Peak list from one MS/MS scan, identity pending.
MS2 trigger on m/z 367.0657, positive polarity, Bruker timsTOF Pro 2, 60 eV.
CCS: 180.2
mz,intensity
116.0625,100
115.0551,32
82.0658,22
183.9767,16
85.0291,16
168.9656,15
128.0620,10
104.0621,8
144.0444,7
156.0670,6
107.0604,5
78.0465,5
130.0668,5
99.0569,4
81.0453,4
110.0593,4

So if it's [M+H]+, the molecule itself is 367.0657 - 1.0073 = 366.0584 Da.
Elemental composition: C16H19BrN2O3, +1.4 ppm, RDBE 8.
What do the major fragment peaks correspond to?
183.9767 C7H7BrN+, loss of C9H13NO3
168.9656 C7H6Br+, loss of C9H14N2O3
144.0444 C9H6NO+, loss of C7H14BrNO2
107.0604 C6H7N2+, loss of C10H13BrO3
85.0291 C4H5O2+, loss of C12H15BrN2O
82.0658 C5H8N+, loss of C11H12BrNO3
78.0465 C6H6+, loss of C10H14BrN2O3
Portions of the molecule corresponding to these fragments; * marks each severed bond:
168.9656 *C(*)c1ccc(Br)cc1
85.0291 *OC1CC1C(*)=O
78.0465 *c1ccc(*)cc1
In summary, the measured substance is CCOC1CC1C(=O)N1CCNC(=O)C1c1ccc(Br)cc1, of composition C16H19BrN2O3.
